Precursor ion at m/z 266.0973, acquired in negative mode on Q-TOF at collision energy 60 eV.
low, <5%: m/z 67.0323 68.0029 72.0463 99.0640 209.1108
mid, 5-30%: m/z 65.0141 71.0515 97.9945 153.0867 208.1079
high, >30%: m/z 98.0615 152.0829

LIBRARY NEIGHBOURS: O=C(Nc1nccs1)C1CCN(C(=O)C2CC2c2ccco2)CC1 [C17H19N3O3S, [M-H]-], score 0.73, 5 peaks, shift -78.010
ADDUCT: [M-H]-
FORMULA: C12H17N3O2S
PRECURSOR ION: C12H16N3O2S-
FRAGMENTS: 98.0615 C5H8NO-, 97.9945 C3H2N2S-, 71.0515 C4H7O-
SMILES: CCC(=O)N1CCCC(C(=O)Nc2nccs2)C1
